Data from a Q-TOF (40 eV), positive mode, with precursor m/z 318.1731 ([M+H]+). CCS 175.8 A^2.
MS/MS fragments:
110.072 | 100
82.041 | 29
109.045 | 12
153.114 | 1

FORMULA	C16H20FN5O
SMILES	CCn1ncc(CNC2CCN(Cc3ccc(F)cc3)C2=O)n1
